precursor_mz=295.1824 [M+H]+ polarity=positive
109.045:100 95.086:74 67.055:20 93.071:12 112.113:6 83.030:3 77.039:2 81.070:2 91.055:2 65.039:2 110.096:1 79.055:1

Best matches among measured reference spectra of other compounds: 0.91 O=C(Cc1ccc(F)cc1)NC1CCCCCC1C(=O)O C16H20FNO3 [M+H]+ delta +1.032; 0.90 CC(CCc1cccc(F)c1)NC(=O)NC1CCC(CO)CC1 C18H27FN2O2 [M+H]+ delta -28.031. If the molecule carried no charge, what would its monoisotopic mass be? 294.1744. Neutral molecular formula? C16H23FN2O2. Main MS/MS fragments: 112.113 C7H14N+; 109.045 C7H6F+; 95.086 C7H11+; 67.055 C5H7+. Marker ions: 109.045 = fluorobenzyl; 91.055 = benzyl/tropylium. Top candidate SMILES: COCCC1(CNC(=O)NCc2ccc(F)cc2)CCC1. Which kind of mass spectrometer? Bruker timsTOF Pro 2. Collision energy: 40 eV. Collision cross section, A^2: 166.8.
